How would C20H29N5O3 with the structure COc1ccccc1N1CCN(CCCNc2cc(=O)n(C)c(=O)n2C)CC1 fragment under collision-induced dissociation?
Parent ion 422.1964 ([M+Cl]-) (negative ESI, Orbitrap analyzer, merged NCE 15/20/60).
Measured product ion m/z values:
422.1948 7
386.2181 100 C20H28N5O3-
237.1344 4 C11H17N4O2-
217.1339 4 C13H17N2O-
180.0768 12 C8H10N3O2-
154.0609 3 C6H8N3O2-
134.0602 7 C8H8NO-
54.0343 8 C3H4N-
